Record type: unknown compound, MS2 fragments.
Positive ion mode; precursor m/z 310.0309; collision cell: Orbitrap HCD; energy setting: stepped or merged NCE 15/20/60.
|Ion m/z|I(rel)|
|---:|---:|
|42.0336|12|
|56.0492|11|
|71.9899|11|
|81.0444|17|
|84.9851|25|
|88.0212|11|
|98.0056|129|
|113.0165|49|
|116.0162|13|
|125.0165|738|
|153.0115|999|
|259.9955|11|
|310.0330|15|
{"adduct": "[M+H]+", "formula": "C12H11N3O3S2", "smiles": "COC(=O)c1sccc1NC(=O)CSc1ncccn1", "name": "methyl 3-{[(2-pyrimidinylsulfanyl)acetyl]amino}-2-thiophenecarboxylate"}
